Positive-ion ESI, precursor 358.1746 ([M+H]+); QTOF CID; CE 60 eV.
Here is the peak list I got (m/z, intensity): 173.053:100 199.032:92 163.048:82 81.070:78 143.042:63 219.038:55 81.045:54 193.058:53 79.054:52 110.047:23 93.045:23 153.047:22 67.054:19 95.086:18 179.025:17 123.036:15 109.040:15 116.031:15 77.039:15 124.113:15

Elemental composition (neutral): C17H22F3N3O2
Connectivity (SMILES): CC(C)C1N(C(=O)Nc2cccn(CC(F)(F)F)c2=O)CC12CCC2
